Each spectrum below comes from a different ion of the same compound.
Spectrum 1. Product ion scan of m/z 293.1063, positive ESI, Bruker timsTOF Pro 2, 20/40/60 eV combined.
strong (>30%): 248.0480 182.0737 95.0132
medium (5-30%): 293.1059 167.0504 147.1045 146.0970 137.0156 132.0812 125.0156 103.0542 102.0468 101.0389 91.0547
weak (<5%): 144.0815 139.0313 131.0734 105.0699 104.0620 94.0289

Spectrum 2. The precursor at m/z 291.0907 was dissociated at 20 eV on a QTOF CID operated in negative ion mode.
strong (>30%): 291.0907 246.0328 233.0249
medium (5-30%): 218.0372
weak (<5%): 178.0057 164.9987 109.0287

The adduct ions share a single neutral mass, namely 292.0990 from 293.1063 as [M+H]+, 292.0980 from 291.0907 as [M-H]-.
1. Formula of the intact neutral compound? C15H17ClN2O2
2. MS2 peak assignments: from the [M-H]- precursor, 246.0328 C13H9ClNO2-, 233.0249 C12H8ClNO2-, 218.0372 C12H9ClNO-
3. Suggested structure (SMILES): CN(C)CC(NC(=O)c1ccoc1)c1ccc(Cl)cc1
4. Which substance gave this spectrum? N-[1-(4-chlorophenyl)-2-(dimethylamino)ethyl]furan-3-carboxamide
